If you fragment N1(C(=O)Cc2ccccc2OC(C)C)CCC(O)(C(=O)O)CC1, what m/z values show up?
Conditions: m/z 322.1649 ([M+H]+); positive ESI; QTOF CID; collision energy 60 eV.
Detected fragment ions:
abundant (above 30% of base peak)	107.0493 [C7H7O+] / 79.0542 [C6H7+] / 77.0385 [C6H5+]
less abundant (5-30%)	110.0603 [C6H8NO+] / 99.0443 [C5H7O2+] / 83.0491 [C5H7O+] / 82.0650 [C5H8N+]
low abundance (below 5%)	146.0818 [C6H12NO3+] / 145.0757 / 135.0449 [C8H7O2+] / 128.0709 [C6H10NO2+] / 100.0755 [C5H10NO+] / 98.0605 [C5H8NO+] / 81.0333 [C5H5O+] / 80.0492 [C5H6N+]
Ion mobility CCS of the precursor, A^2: 176.2
